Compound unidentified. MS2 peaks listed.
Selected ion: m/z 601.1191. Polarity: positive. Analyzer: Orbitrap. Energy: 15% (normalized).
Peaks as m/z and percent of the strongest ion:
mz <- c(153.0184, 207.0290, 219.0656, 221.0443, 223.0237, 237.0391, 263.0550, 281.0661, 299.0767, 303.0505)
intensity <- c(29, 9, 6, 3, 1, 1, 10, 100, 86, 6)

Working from [M+H]+: M = 601.1191 - 1.0073 = 600.1118 Da.
There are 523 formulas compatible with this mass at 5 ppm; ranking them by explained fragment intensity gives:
C23H21N8O10P 0.0 ppm, 100%
C28H15F3N8O5 +0.1 ppm, 100%
C24H21ClN8O9 -0.3 ppm, 100%
C28H24O15 +0.5 ppm, 98%
Tie-break: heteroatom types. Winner C28H24O15 (+0.5 ppm, RDBE 17); runner-up C23H21N8O10P needs more element kinds.
Interpretation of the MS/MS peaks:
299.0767 C13H15O8+, loss of C15H10O7
281.0661 C13H13O7+, loss of C15H12O8
263.0550 C13H11O6+, loss of C15H14O9
207.0290 C10H7O5+, loss of C18H18O10
153.0184 C7H5O4+, loss of C21H20O11; flavonoid A-ring RDA ion (1,3A+)
Q: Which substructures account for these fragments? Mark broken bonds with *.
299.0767 *C1OC(C)C(O)C(O)C1OC(=O)c1cc(O)c(O)c(O)c1
153.0184 *C(=O)c1cc(O)c(O)c(O)c1
Biosynthesis-based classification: Shikimates and Phenylpropanoids > Flavonoids
What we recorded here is 2''-O-Galloylquercitrin, with formula C28H24O15 and SMILES CC1OC(Oc2c(-c3ccc(O)c(O)c3)oc3cc(O)cc(O)c3c2=O)C(OC(=O)c2cc(O)c(O)c(O)c2)C(O)C1O.
